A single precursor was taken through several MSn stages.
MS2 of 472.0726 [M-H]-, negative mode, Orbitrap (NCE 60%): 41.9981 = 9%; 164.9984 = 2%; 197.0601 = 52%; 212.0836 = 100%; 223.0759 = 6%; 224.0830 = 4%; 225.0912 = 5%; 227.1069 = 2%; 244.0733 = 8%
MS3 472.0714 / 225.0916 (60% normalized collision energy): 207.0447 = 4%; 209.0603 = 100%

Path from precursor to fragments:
C24H20Cl2NO5-, minus C9H7Cl2NO3 gives C15H13O2-
Formula: C24H21Cl2NO5
Class: Organic acids and derivatives > Carboxylic acids and derivatives > Amino acids, peptides, and analogues
Smiles: COc1cccc(OC)c1-c1ccc(CC(NC(=O)c2c(Cl)cccc2Cl)C(=O)O)cc1
